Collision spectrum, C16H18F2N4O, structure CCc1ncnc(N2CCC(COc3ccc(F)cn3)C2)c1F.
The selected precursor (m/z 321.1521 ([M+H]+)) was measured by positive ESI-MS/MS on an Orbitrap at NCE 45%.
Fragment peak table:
ABUNDANT: 154.077 [C7H9FN3+], 208.124 [C11H15FN3+]
LESS ABUNDANT: 67.054 [C5H7+], 180.093 [C9H11FN3+], 321.152 [C16H19F2N4O+]
LOW ABUNDANCE: 55.054 [C4H7+], 114.035 [C5H5FNO+], 125.051 [C6H6FN2+], 142.077 [C6H9FN3+], 167.085, 191.098 [C11H12FN2+], 193.101, 206.109 [C11H13FN3+]
